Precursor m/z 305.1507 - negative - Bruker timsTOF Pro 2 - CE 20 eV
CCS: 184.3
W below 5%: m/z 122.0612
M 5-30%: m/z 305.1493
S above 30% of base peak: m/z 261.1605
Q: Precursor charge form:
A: [M-H]-
Q: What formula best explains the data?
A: C16H22N2O4
Q: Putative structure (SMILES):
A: CC1(C)CCN(CC(=O)N2CCc3occc3C2C(=O)O)C1
